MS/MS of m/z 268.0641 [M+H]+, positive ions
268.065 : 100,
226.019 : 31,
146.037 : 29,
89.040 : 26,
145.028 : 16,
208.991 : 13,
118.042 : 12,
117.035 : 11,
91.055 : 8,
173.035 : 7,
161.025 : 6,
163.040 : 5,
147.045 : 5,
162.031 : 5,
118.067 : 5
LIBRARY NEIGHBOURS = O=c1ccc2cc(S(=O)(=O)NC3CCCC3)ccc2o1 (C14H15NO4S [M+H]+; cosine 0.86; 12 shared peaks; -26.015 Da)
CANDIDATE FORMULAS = C12H13NO4S (+1.1 ppm), C15H10ClN3 (+1.9 ppm), C14H15Cl2N (-5.0 ppm), C16H5N5 (+8.7 ppm); 25 CHNOPSFCl formulas within 10 ppm
FORMULA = C12H13NO4S
FRAGMENTS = 226.019 C9H8NO4S+; 146.037 C9H6O2+; 145.028 C9H5O2+
GROUPS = sulfonamide; benzene ring
SMILES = CC(C)NS(=O)(=O)c1ccc2oc(=O)ccc2c1
NAME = 2-oxo-N-(propan-2-yl)-2H-chromene-6-sulfonamide
INSTRUMENT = Bruker timsTOF Pro 2
COLLISION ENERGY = 20/40/60 eV combined
CCS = 162.0
